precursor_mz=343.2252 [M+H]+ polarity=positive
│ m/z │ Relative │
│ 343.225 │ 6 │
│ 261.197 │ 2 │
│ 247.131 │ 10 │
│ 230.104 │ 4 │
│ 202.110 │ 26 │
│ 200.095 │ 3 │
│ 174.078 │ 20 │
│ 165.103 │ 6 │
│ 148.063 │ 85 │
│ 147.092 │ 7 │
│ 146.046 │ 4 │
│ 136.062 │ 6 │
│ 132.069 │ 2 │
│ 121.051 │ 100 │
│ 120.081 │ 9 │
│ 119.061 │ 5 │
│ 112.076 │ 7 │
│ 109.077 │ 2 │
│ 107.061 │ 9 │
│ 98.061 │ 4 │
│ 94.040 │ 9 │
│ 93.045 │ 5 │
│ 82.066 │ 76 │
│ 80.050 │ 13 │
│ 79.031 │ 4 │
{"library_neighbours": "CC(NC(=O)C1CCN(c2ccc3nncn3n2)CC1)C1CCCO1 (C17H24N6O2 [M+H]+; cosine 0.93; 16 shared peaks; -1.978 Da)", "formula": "C18H26N6O", "smiles": "O=C(NC1CCCCCC1)C1CCN(c2ccc3nncn3n2)CC1", "name": "N-cycloheptyl-1-{[1,2,4]triazolo[4,3-b]pyridazin-6-yl}piperidine-4-carboxamide", "instrument": "Bruker timsTOF Pro 2", "collision_energy": "60 eV"}
